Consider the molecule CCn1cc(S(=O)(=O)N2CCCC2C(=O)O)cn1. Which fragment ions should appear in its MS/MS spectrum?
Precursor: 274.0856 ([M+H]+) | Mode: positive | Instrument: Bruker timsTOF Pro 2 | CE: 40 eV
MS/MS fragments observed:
s (above 30% of base peak)	159.023, 70.065, 96.068
m (5-30%)	130.991, 150.022, 111.056, 95.060, 161.019, 67.029
w (below 5%)	81.045, 69.045, 83.024, 113.071, 68.037
Ion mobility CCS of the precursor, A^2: 159.0
